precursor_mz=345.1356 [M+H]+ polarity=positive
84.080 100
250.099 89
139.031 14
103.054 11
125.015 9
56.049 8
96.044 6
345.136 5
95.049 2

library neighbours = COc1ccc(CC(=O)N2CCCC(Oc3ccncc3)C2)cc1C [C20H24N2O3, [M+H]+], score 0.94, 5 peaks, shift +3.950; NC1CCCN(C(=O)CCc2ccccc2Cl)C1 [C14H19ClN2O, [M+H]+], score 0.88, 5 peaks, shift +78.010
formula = C19H21ClN2O2
precursor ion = C19H22ClN2O2+
fragments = 250.099 C14H17ClNO+; 139.031 C8H8Cl+; 125.015 C7H6Cl+; 103.054 C8H7+; 84.080 C5H10N+
smiles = O=C(CCc1cccc(Cl)c1)N1CCCC(Oc2ccncc2)C1
instrument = Orbitrap ID-X, MSn scans merged into one pseudo-MS2
collision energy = merged NCE 20/30/40/60
